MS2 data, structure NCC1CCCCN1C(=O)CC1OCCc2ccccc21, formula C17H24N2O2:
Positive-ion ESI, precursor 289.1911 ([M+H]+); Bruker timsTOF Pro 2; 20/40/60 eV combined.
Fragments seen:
<mz>289.1920 133.0656 272.1663 105.0704 98.0970 103.0550 115.0550 79.0545</mz>
<relInt>1.000 0.760 0.195 0.170 0.085 0.050 0.050 0.048</relInt>
<label>"C17H25N2O2+" "C9H9O+" "C17H22NO2+" "C8H9+" "C6H12N+" "C8H7+" "C9H7+" "C6H7+"</label>
